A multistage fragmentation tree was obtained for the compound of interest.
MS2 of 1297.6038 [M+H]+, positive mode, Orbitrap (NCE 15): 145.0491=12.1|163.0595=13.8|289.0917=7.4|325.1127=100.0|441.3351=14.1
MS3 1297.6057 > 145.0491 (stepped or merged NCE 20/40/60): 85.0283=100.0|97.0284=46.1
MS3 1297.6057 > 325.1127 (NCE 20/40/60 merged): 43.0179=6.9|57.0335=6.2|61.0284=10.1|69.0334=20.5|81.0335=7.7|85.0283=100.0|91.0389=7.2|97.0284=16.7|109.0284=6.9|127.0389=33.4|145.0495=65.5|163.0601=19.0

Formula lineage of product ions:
C60H97O30+ -(C54H88O26)-> C6H9O4+
C60H97O30+ -(C48H76O20)-> C12H21O10+
Formula	C60H96O30
Np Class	Terpenoids / Triterpenoids / Oleanane triterpenoids
Smiles	CC1(C)CCC2(C(=O)OC3OC(COC4OC(CO)C(O)C(O)C4OC4OC(CO)C(O)C(O)C4O)C(O)C(OC4OC(CO)C(O)C(O)C4O)C3O)CCC3(C)C(=CCC4C5(C)CCC(O)C(C)(C(=O)OC6OC(CO)C(O)C(O)C6O)C5CCC43C)C2C1
